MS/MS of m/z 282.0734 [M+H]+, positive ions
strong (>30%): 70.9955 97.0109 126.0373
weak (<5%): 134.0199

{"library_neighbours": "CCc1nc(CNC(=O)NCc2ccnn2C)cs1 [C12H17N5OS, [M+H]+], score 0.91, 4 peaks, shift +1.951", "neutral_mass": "281.0657", "formula": "C12H15N3OS2", "smiles": "CCc1nc(CNC(=O)NCc2ccsc2)cs1", "instrument": "Bruker timsTOF Pro 2", "collision_energy": "60 eV", "ccs": "163.0"}
